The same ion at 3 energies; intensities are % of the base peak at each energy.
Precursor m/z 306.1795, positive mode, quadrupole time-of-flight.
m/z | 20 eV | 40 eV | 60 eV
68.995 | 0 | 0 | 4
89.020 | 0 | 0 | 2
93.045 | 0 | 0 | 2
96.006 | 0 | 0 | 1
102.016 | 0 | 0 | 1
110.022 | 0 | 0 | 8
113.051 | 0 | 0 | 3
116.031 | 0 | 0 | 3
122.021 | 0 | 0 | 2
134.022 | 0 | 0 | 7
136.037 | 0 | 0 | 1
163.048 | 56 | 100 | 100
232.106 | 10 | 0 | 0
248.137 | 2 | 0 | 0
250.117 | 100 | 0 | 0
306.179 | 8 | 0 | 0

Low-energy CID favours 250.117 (C10H15F3N3O+), whereas high-energy CID favours 163.048 (C6H6F3N2+).
{"adduct": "[M+H]+", "fragments": "250.117 C10H15F3N3O+; 163.048 C6H6F3N2+", "formula": "C14H22F3N3O", "smiles": "Cn1cc(CNC2CC(C)(C)OC2(C)C)c(C(F)(F)F)n1"}
